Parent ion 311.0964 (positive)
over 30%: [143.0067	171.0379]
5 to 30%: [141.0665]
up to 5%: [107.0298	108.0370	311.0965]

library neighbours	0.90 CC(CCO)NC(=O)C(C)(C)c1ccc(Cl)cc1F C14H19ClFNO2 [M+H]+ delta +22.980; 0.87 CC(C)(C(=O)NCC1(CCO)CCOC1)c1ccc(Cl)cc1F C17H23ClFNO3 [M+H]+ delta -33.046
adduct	[M+H]+
formula	C15H16ClFN2O2
name	2-(3-chloro-2-fluorophenyl)-N-(3,5-dimethyl-1,2-oxazol-4-yl)-2-methylpropanamide
smiles	Cc1noc(C)c1NC(=O)C(C)(C)c1cccc(Cl)c1F
instrument	Bruker timsTOF Pro 2
collision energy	20/40/60 eV combined
ccs	169.3
